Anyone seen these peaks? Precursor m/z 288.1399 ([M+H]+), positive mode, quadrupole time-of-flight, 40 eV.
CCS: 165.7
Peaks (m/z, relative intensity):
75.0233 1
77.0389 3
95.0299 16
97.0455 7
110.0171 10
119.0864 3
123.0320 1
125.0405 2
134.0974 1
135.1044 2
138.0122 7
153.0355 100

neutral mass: 287.1322
precursor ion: C17H19FNO2+
fragments: 153.0355 C8H6FO2+; 138.0122 C7H3FO2+; 110.0171 C6H3FO+; 97.0455 C6H6F+; 95.0299 C6H4F+
diagnostic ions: 77.0389 = phenyl
formula: C17H18FNO2
rdbe: 9
groups: amide; methoxy; benzene ring; aryl fluoride
smiles: c1c(C)cc(C)c(NC(=O)c2cc(F)ccc2OC)c1C
